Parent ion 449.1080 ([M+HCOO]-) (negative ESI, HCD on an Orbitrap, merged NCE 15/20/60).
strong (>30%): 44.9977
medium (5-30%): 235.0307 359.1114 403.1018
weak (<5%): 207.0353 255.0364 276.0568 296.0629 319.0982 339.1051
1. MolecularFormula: C19H15F3N4O3
2. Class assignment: Diazanaphthalenes / Naphthyridines
3. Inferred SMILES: NC1CCN(c2nc3c(cc2F)c(=O)c(C(=O)O)cn3-c2ccc(F)cc2F)C1
4. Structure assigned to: Tosufloxacin
